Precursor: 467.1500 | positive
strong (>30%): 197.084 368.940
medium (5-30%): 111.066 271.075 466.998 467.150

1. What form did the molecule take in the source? [M+H]+
2. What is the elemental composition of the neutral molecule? C21H27ClN4O4S
3. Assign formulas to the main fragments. 271.075 C11H15N2O4S+; 197.084 C10H14ClN2+
4. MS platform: Orbitrap ID-X
5. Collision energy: 15% (normalized)
